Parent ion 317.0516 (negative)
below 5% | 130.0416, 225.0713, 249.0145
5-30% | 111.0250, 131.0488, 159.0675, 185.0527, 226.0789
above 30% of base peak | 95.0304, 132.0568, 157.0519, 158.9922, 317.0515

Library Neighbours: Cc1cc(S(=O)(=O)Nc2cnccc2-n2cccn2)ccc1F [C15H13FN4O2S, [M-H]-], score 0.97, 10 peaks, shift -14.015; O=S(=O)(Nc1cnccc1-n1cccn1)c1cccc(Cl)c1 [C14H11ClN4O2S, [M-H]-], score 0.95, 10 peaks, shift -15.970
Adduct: [M-H]-
Neutral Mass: 318.0587
Candidate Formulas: C8H19ClN4O3S2 (+0.5 ppm), C14H11FN4O2S (+0.6 ppm), C16H15ClN2OS (-1.5 ppm); 75 CHNOPSFCl formulas within 10 ppm
Formula: C14H11FN4O2S
Fragments: 249.0145 C11H6FN2O2S-, 159.0675 C8H7N4-, 158.9922 C6H4FO2S-, 157.0519 C8H5N4-, 95.0304 C6H4F-
Groups: sulfonamide, benzene ring, pyridine, pyrazole, aryl fluoride
Smiles: O=S(=O)(Nc1cnccc1-n1cccn1)c1ccc(F)cc1
Instrument: Bruker timsTOF Pro 2
Collision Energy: 40 eV
Ccs: 164.9
